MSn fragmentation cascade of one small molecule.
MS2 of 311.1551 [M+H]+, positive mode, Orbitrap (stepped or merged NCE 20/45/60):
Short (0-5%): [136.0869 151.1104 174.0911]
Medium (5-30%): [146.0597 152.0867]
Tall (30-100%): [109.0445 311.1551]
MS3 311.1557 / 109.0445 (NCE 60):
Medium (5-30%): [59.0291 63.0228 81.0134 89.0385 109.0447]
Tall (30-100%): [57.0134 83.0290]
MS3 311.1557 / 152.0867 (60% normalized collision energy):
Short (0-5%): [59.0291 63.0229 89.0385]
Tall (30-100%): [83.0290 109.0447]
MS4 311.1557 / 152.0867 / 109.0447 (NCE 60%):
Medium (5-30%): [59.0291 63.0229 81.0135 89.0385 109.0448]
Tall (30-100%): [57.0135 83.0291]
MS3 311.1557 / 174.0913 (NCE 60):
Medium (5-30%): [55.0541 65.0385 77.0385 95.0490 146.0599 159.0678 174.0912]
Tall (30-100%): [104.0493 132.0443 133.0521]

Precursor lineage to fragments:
C19H20FN2O+, minus C12H14N2O gives C7H6F+
C19H20FN2O+, minus C10H9NO gives C9H11FN+, minus C2H5N gives C7H6F+
C19H20FN2O+, minus C8H8FN gives C11H12NO+
- Determine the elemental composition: C19H19FN2O
- Structure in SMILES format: Fc1ccccc1CN1CCCC(c2nc3ccccc3o2)C1
